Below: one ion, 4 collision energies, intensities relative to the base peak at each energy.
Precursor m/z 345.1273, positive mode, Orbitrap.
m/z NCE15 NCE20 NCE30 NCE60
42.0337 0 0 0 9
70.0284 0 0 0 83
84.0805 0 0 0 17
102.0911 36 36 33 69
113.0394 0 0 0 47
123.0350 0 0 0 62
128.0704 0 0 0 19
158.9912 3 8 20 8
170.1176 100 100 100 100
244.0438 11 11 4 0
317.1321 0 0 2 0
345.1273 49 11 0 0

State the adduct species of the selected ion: [M+H]+. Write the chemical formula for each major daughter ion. 244.0438 C10H11FNO3S+; 170.1176 C9H16NO2+; 158.9912 C6H4FO2S+; 128.0704 C6H10NO2+; 102.0911 C5H12NO+; 84.0805 C5H10N+; 70.0284 C3H4NO+. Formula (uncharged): C15H21FN2O4S. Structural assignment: CC1CN(C(=O)CCCNS(=O)(=O)c2ccc(F)cc2)CCO1.
